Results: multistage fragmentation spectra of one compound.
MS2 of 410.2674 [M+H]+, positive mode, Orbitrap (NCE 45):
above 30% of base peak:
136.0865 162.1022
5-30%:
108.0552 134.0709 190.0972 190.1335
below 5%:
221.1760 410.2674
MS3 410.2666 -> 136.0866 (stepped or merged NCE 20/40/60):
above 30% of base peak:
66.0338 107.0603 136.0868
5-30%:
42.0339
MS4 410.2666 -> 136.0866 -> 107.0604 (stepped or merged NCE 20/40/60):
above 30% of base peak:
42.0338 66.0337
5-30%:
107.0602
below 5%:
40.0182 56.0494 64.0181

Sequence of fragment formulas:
C22H32N7O+ -(C15H22N4O)-> C7H10N3+ -(CH3N)-> C6H7N2+
{"formula": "C22H31N7O", "smiles": "Cc1cc(N2CCC(N(C)C(=O)C3CCCN(c4ncccn4)C3)CC2)nc(C)n1"}
